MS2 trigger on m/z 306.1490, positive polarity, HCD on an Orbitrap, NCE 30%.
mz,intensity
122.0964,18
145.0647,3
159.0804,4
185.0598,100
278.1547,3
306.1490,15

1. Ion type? [M+H]+
2. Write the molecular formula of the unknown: C20H19NO2
3. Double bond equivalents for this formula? 12
4. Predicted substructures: amide; benzene ring
5. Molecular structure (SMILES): Cc1ccc(C)c(NC(=O)C2=Cc3ccc(C)cc3OC=C2)c1
6. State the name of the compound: N-(2,5-dimethylphenyl)-8-methyl-1-benzoxepine-4-carboxamide
